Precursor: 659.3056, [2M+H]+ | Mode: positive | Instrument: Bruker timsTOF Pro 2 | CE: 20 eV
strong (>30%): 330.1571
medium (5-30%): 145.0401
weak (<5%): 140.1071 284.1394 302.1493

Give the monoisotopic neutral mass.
329.1488
Neutral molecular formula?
C16H19N5O3
For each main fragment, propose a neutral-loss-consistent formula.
330.1571 C16H20N5O3+
Hydrogen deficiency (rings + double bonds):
10
Canonical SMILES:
O=C(O)CCC1CCCCN1C(=O)c1cccc(-n2cnnn2)c1
